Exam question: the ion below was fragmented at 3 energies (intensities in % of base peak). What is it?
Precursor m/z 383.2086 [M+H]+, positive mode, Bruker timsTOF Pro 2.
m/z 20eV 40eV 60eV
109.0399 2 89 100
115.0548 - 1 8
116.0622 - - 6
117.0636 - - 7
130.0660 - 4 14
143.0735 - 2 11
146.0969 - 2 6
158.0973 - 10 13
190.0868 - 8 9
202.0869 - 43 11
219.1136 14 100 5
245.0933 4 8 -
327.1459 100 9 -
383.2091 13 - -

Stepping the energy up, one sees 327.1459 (C17H19N4O3+) lose its lead to 109.0399 (C5H5N2O+).
Can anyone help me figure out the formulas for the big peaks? 327.1459 C17H19N4O3+, 219.1136 C12H15N2O2+, 202.0869 C12H12NO2+, 158.0973 C11H12N+, 143.0735 C10H9N+, 130.0660 C9H8N+, 109.0399 C5H5N2O+. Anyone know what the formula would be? C21H26N4O3. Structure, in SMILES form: Cc1c(C(=O)N2CCc3c(cccc3N3CCOC3=O)C2)cnn1C(C)(C)C.
